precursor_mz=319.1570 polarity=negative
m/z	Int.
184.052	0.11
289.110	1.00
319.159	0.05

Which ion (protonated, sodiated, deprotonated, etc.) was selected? [M-H]-. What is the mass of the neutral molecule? 320.1637. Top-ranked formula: C19H20N4O. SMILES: CCN(C)c1ccc(C(=O)Nc2cccc(-n3ccnc3)c2)cc1. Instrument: Bruker timsTOF Pro 2. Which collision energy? 40 eV. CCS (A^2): 189.0.
